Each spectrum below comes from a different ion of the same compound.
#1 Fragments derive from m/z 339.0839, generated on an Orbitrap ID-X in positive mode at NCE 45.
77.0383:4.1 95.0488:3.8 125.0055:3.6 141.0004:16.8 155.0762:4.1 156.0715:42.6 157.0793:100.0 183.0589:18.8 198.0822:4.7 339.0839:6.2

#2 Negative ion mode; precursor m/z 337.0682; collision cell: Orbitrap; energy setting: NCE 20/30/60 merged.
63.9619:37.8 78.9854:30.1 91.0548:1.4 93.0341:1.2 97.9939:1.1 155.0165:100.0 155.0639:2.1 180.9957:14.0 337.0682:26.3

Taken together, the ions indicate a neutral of 338.0766 from 339.0839 as [M+H]+; 338.0755 from 337.0682 as [M-H]-.
- So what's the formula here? C15H18N2O3S2
- Fragment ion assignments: from the [M+H]+ precursor, 198.0822 C9H14N2OS+; 183.0589 C8H11N2OS+; 157.0793 C7H13N2S+; 156.0715 C7H12N2S+; 141.0004 C6H5O2S+
- Give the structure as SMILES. CC(C)(C)c1csc(NC(=O)CS(=O)(=O)c2ccccc2)n1
